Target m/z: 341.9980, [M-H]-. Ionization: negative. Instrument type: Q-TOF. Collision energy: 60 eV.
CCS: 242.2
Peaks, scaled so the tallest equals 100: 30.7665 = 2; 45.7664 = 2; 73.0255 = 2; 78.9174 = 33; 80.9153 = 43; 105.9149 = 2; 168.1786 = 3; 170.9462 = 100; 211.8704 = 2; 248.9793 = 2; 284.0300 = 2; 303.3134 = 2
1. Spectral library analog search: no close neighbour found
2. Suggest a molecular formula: C13H14BrNO5
3. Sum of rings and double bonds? 7
4. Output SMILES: c1(OCC(=O)N2CCOCC2C(=O)O)ccc(Br)cc1
